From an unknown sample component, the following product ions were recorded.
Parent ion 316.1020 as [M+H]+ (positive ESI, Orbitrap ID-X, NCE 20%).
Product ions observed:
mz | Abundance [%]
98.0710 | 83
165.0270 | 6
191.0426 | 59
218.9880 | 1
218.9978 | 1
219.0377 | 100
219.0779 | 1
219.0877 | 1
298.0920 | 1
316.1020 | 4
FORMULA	C12H12F3N5O2
GROUPS	amide, pyrazole, trifluoromethyl
SMILES	c1(C(F)(F)F)ccc(=O)n(C(C)C(=O)Nc2cc(C)[nH]n2)n1
